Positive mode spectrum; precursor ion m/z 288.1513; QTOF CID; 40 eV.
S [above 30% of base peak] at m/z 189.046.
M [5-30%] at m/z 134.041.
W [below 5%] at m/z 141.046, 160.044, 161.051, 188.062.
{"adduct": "[M+H]+", "candidate_formulas": "C16H18FN3O (+2.2 ppm), C15H23ClFNO (-4.2 ppm), C8H22FN5O3S (+4.5 ppm); 17 CHNOPSFCl formulas within 10 ppm", "formula": "C16H18FN3O", "fragments": "189.046 C10H6FN2O+", "smiles": "CCN(C(=O)c1ccn(-c2cccc(F)c2)n1)C1CCC1"}
